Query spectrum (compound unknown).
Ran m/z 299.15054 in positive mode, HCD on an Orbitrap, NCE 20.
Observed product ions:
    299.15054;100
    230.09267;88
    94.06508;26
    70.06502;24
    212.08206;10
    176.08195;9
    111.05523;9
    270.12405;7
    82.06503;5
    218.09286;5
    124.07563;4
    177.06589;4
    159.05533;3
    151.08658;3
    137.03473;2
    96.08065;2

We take [M+H]+, so the intact neutral weighs 299.15054 - 1.0073 = 298.1433 Da.
How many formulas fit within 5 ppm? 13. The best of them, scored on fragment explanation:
C8H20ClFN8O 0.0 ppm, 75%
C16H18N4O2 +1.0 ppm, 100%
C9H18N10S -1.3 ppm, 78%
C8H22N6O4S +3.2 ppm, 68%
Annotation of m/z 212.08206 as C12H10N3O+ requires C16H18N4O2; C9H18N10S cannot supply it.
C16H18N4O2 (+1.0 ppm, RDBE 10) gives the best fit to the product ions.
Breaking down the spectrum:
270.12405 C15H16N3O2+, loss of CH3N
230.09267 C12H12N3O2+, loss of C4H7N
212.08206 C12H10N3O+, loss of C4H9NO
176.08195 C9H10N3O+, loss of C7H9NO
111.05523 C5H7N2O+, loss of C11H12N2O
94.06508 C6H8N+, loss of C10H11N3O2
70.06502 C4H8N+, loss of C12H11N3O2; pyrrolinium (proline/pyrrolidine immonium)
Here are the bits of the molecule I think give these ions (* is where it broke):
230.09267 *CC(*)c1nc(CC(=O)Nc2ccccc2)no1
176.08195 *Cc1noc(C2CC23CCNC3)n1
70.06502 *C1(*)CCNC1
The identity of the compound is O=C(Cc1noc(C2CC23CCNC3)n1)Nc1ccccc1, formula C16H18N4O2.
